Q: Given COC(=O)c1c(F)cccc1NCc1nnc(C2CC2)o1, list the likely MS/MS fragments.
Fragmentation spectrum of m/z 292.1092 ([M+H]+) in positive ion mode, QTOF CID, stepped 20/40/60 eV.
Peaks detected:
tall (30-100%): 150.036 [C8H5FNO+], 232.089 [C12H11FN3O+]
medium (5-30%): 75.024, 95.031 [C6H4F+], 102.035, 111.056, 123.026 [C7H4FO+], 182.062 [C9H9FNO2+]
short (0-5%): 117.046, 122.041 [C7H5FN+], 130.029, 137.052
